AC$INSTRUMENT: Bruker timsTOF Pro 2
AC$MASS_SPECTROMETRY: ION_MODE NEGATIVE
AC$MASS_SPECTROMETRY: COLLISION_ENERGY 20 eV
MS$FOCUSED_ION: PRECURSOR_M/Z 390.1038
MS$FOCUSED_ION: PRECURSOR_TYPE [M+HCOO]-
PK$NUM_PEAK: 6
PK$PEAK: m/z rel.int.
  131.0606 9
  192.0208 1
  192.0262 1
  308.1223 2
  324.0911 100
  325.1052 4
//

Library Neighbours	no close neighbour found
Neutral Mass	345.1044
Formula	C18H17ClFN3O
Smiles	Cc1nc2ccccc2n1CCNC(=O)Cc1c(F)cccc1Cl
